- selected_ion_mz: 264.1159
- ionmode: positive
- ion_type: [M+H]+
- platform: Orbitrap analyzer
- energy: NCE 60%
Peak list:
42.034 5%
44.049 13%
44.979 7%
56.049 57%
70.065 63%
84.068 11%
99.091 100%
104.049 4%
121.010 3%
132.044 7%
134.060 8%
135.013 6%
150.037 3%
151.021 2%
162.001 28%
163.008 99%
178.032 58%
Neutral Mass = 263.1092
Precursor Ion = C13H18N3OS+
Fragments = 163.008 C8H5NOS+, 99.091 C5H11N2+, 70.065 C4H8N+
Formula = C13H17N3OS
Rdbe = 7
Groups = methoxy, secondary amine, tertiary amine, benzene ring, piperazine, thiazole
Smiles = COc1ccc2nc(CN3CCNCC3)sc2c1
